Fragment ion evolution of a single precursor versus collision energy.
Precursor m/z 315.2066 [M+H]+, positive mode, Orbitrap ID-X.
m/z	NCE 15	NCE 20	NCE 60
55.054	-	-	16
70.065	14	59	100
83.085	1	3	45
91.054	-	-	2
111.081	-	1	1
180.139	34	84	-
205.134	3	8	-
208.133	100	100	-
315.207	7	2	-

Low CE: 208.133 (C12H18NO2+) most intense. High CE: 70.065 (C4H8N+) most intense.
Note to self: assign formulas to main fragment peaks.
208.133 C12H18NO2+; 180.139 C11H18NO+; 83.085 C6H11+; 70.065 C4H8N+; 55.054 C4H7+
Formula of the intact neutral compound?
C19H26N2O2
Give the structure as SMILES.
O=C(NCc1ccccc1)C1CCCN1C(=O)C1CCCCC1
